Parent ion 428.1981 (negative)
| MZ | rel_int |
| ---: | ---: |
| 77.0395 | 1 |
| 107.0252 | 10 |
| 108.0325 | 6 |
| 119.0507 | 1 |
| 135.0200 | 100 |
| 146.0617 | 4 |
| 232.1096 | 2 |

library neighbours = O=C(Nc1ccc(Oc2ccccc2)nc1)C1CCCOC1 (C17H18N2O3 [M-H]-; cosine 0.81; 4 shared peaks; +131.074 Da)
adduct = [M-H]-
candidate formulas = C26H27N3O3 (+0.3 ppm), C18H37ClNO6P (+1.6 ppm), C21H30F3N3OS (-1.8 ppm), C21H36ClN3S2 (+3.4 ppm); 113 CHNOPSFCl formulas within 10 ppm
formula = C26H27N3O3
smiles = CC1(C(=O)Nc2ccc(=O)n(Cc3ccccc3)c2)CCCN(C(=O)c2ccccc2)C1
name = 1-benzoyl-N-(1-benzyl-6-oxo-1,6-dihydropyridin-3-yl)-3-methylpiperidine-3-carboxamide
instrument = Bruker timsTOF Pro 2
collision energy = 60 eV
ccs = 209.8
